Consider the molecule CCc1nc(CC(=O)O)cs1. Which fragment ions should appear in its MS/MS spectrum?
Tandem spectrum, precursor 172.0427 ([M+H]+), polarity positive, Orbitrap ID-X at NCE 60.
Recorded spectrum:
70.9947 100
44.9792 32
126.0371 10
56.0493 4
